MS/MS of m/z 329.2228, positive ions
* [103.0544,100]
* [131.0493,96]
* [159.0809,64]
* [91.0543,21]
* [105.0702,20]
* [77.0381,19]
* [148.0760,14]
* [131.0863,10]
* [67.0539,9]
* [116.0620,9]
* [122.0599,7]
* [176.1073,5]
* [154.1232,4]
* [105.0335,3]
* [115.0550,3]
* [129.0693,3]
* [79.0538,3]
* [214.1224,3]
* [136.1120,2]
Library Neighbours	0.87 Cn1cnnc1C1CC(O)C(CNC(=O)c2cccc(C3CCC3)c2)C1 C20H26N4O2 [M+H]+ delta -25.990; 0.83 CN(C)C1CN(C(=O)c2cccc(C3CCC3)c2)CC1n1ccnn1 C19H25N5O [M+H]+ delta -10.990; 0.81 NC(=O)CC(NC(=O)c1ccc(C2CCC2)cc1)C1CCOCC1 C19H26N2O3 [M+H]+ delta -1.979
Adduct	[M+H]+
Candidate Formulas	C20H28N2O2 (+1.4 ppm), C15H29ClN6 (+4.0 ppm), C14H30F2N2O4 (-5.6 ppm), C18H27F3N2 (+8.8 ppm); 19 CHNOPSFCl formulas within 10 ppm
Formula	C20H28N2O2
Diagnostic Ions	91.0543 = benzyl/tropylium, 77.0381 = phenyl
Groups	amide, alcohol, tertiary amine, benzene ring, pyrrolidine
Smiles	O=C(NC1CCCC1N1CCC(O)C1)c1cccc(C2CCC2)c1
Instrument	Bruker timsTOF Pro 2
Collision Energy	60 eV
Ccs	188.9
